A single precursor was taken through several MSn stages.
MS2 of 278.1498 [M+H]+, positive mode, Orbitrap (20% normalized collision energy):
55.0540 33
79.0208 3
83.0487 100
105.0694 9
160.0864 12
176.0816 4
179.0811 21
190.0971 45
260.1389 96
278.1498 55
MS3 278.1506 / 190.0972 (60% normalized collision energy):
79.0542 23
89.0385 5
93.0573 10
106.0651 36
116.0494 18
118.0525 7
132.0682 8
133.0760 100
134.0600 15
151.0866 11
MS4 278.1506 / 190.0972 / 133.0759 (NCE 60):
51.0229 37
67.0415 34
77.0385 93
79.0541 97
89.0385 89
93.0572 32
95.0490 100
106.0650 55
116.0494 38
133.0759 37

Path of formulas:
C14H20N3O3+, minus C4H8O2 gives C10H12N3O+, minus C2H3NO gives C8H9N2+
{"formula": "C14H19N3O3", "smiles": "C1CNCc2nc(C(=O)NCC(CC)C(=O)O)ccc21"}
